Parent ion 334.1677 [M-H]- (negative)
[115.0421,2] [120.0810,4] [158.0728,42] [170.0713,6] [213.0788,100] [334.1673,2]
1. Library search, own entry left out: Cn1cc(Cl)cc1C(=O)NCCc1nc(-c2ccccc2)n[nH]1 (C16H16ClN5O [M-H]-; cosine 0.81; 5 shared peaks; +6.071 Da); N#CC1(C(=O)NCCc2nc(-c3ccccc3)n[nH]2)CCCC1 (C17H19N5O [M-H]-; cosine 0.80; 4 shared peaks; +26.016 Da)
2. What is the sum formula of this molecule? C19H21N5O
3. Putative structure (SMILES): CC(C)(C(=O)NCCc1nc(-c2ccccc2)n[nH]1)c1ccccn1
4. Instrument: Bruker timsTOF Pro 2
5. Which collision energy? 40 eV
6. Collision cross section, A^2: 182.7
